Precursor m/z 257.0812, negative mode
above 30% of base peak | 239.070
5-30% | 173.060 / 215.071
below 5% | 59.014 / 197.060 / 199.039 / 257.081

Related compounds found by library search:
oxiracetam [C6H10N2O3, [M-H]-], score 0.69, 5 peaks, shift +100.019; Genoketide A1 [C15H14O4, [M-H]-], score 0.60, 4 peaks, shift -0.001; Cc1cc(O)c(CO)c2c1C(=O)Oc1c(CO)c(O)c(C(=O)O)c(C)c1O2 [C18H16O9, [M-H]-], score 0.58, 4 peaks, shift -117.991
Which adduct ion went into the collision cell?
[M-H]-
Formula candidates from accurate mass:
C9H15N4O3P (+1.2 ppm), C13H16F2OS (-2.0 ppm), C15H14O4 (-2.8 ppm), C7H16ClFN4O3 (-4.0 ppm), C8H19FN2O2S2 (+5.0 ppm); 13 CHNOPSFCl formulas within 5 ppm
Determine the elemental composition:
C15H14O4
What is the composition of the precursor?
C15H13O4-
MS2 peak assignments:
239.070 C15H11O3-; 215.071 C13H11O3-; 173.060 C11H9O2-
NP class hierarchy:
Polyketides / Naphthalenes
What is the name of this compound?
Beijinchrome D
Give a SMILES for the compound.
CC(=O)c1c(O)cc2cccc3c2c1CC(C)(O)O3
Taxonomic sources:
Nocardia beijingensis
Which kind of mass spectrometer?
Orbitrap ID-X
CE:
30% (normalized)
